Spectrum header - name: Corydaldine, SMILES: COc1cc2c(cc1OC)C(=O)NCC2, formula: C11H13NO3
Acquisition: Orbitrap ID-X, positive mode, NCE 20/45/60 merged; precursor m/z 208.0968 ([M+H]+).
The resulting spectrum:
Dominant [over 30%]	150.067,165.091,208.097
Intermediate [5 to 30%]	79.054,103.054,105.070,107.049,121.064,133.064,134.072,135.044
Minor [up to 5%]	91.054
